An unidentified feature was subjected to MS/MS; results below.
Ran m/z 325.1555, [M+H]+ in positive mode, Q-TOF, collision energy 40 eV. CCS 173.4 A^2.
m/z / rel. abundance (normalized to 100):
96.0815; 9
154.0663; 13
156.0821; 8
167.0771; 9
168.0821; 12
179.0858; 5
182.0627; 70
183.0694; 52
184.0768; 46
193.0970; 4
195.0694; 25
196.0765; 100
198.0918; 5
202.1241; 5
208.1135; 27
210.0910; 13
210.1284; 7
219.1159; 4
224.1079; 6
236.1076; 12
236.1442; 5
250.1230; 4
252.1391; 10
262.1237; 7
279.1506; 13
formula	C19H20N2O3
groups	carboxylic acid, amide, benzene ring, pyridine, pyrrolidine
smiles	O=C(O)c1ccc(C(=O)N2CCCC2CCc2ccccc2)cn1
